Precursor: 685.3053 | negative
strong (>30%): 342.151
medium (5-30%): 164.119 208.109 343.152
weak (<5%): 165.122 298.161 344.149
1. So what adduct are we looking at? [2M-H]-
2. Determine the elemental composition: C15H25N3O4S
3. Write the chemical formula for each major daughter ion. 208.109 C10H14N3O2-, 164.119 C9H14N3-
4. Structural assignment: Cc1nc(C2CCN(S(=O)(=O)CCC(C)C)CC2)[nH]c1C(=O)O
5. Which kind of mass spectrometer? Bruker timsTOF Pro 2
6. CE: 20/40/60 eV combined
7. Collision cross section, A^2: 260.9
